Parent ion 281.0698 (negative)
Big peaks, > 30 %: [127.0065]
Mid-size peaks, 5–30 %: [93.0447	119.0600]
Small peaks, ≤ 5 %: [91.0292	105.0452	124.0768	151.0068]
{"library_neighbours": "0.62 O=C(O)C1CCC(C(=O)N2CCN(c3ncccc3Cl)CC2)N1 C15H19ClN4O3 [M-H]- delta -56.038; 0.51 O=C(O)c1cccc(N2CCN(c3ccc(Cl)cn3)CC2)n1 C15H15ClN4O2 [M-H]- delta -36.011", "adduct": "[M-H]-", "formula": "C13H15ClN2O3", "precursor_ion": "C13H14ClN2O3-", "smiles": "O=C(O)c1cnc(NC2CC(O)C23CCC3)c(Cl)c1", "instrument": "Bruker timsTOF Pro 2", "collision_energy": "60 eV", "ccs": "193.6"}
